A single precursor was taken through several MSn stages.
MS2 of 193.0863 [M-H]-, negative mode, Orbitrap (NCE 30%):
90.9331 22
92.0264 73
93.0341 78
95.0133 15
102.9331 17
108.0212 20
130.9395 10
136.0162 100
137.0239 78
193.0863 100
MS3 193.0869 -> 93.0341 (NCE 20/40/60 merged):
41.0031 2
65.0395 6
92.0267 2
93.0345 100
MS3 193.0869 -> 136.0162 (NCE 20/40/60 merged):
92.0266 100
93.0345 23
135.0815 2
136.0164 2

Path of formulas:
C11H13O3- -(C5H8O2)-> C6H5O-
C11H13O3- -(C4H9)-> C7H4O3-
1. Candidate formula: C11H14O3
2. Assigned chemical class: Benzene and substituted derivatives / Benzoic acids and derivatives
3. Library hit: Butyl 4-hydroxybenzoate
4. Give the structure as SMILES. CCCCOC(=O)c1ccc(O)cc1
